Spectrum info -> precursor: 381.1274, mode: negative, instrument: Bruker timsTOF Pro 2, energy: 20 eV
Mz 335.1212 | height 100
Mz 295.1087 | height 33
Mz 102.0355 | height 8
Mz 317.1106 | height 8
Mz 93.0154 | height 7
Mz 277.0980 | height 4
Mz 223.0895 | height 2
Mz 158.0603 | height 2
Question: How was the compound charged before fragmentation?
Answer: [M+HCOO]-
Question: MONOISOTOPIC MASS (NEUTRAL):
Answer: 336.1285
Question: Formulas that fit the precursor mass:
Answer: C17H18F2N2O3 (+1.9 ppm), C22H21ClO (+3.3 ppm), C16H23ClF2O3 (-3.5 ppm), C21H21O2P (+3.8 ppm); 63 CHNOPSFCl formulas within 10 ppm
Question: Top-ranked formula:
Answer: C17H18F2N2O3
Question: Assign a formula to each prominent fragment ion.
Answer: 335.1212 C17H17F2N2O3-; 295.1087 C17H15N2O3-; 102.0355 C4H5FNO-
Question: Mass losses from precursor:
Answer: CH2O2 (formic acid from the adduct) to 335.1212
Question: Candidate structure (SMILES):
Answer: Cc1nc(CCC(=O)N2CC(O)(C(F)F)C2)oc1-c1ccccc1
